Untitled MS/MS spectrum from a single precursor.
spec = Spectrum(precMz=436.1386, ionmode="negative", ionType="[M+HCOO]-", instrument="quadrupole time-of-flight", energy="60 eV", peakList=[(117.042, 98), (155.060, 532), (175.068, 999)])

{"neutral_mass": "391.1420", "formula": "C19H17F4N5", "rdbe": "12", "smiles": "CC(NCc1nc2ccccc2n1C(F)F)c1nc2ccccc2n1C(F)F"}
